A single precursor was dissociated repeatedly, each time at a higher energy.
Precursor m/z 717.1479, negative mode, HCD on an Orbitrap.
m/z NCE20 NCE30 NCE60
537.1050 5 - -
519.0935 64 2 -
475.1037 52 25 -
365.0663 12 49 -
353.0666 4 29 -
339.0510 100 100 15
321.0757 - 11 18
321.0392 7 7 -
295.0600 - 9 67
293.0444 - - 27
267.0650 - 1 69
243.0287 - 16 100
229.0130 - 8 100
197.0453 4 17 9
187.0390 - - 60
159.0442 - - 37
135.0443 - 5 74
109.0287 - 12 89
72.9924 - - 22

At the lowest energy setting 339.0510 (C18H11O7-) is the base peak; at the highest, 229.0130 (C12H5O5-) is.
Question: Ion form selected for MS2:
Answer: [M-H]-
Question: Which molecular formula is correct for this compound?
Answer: C36H30O16
Question: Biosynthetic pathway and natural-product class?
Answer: Shikimates and Phenylpropanoids; Lignans
Question: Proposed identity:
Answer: Rabdosiin
Question: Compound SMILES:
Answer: O=C(OC(Cc1ccc(O)c(O)c1)C(=O)O)C1=Cc2cc(O)c(O)cc2C(c2ccc(O)c(O)c2)C1C(=O)OC(Cc1ccc(O)c(O)c1)C(=O)O
